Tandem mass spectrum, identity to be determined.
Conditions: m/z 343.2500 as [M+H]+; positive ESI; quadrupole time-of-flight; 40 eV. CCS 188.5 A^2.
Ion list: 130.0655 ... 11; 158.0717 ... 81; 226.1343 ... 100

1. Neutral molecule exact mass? 342.2420
2. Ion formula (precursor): C20H31N4O+
3. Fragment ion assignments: 226.1343 C14H16N3+, 158.0717 C9H8N3+, 130.0655 C9H8N+
4. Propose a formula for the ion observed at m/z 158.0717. C9H8N3+
5. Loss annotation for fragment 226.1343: C6H15NO
6. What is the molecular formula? C20H30N4O
7. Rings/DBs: 8
8. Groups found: alcohol, secondary amine, pyridine, pyrazole
9. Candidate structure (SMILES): CCCC(C)(O)CNCc1cn(C2CCCC2)nc1-c1ccccn1
